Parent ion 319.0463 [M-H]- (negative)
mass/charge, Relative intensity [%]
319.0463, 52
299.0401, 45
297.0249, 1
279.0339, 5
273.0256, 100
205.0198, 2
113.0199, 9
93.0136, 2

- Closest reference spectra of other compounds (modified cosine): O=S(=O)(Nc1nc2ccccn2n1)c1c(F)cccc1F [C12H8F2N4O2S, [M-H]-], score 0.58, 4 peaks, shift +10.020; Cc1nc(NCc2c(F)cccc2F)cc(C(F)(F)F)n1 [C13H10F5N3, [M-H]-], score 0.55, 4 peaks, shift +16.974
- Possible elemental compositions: C14H10F2N4OS (-2.4 ppm), C9H21O6PS2 (+5.8 ppm), C12H15F2N2O2PS (-7.5 ppm), C11H14ClFN4O2S (+8.0 ppm); 88 CHNOPSFCl formulas within 10 ppm
- Molecular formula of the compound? C14H10F2N4OS
- Write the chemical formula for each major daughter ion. 299.0401 C14H8FN4OS-, 279.0339 C14H7N4OS-
- Characteristic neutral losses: FH (hydrogen fluoride) to 299.0401
- SMILES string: Cn1nc(-c2cccs2)nc1NC(=O)c1ccc(F)cc1F
- Instrument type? Bruker timsTOF Pro 2
- Which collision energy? 20 eV
- Collision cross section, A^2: 183.8
